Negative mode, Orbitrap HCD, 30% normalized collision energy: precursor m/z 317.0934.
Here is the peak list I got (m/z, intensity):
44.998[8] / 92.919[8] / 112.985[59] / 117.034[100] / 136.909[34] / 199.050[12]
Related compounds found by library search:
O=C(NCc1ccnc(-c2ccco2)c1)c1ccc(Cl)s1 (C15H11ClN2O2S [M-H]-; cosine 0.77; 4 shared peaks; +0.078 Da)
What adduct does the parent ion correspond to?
[M-H]-
What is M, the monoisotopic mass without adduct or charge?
318.1004
Deduce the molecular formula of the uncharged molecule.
C19H14N2O3
Which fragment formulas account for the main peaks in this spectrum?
117.034 C8H5O-
Can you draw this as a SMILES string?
O=C(NCc1cncc(-c2ccoc2)c1)c1cc2ccccc2o1
